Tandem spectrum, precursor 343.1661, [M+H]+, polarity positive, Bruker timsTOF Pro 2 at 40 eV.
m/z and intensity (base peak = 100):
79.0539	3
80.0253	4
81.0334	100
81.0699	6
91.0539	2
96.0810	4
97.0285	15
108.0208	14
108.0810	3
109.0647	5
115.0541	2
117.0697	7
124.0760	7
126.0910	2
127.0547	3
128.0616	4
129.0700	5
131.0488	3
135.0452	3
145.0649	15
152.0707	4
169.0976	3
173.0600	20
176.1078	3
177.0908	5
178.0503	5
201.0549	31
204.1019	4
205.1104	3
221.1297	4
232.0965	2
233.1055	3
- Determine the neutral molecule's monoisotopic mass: 342.1580
- Looking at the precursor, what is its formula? C19H23N2O4+
- Single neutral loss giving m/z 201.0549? C7H14N2O
- Which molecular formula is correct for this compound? C19H22N2O4
- What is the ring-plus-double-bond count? 10
- Does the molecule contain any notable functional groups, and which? amide, benzene ring, piperidine, furan
- Any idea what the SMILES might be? CC1CCC(C(N)=O)CN1C(=O)c1ccc(COc2ccccc2)o1
